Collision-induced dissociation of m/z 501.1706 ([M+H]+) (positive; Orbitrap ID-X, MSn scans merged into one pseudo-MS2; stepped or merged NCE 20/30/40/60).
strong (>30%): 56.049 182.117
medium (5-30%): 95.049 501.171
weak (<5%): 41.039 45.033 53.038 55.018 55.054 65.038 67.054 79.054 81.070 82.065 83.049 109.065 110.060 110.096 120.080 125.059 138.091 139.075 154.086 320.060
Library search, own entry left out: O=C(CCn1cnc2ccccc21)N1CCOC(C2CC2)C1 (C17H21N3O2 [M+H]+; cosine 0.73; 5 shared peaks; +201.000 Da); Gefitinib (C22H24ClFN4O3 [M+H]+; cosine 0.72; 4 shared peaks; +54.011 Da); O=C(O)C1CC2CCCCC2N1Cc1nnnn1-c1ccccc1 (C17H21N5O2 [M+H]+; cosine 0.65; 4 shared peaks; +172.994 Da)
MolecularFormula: C25H26ClFN4O4
Enter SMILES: COc1cc2ncnc(Nc3ccc(F)c(Cl)c3)c2cc1OCCN1CC2(CC2)C2(C1)OCCO2
What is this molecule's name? Simotinib
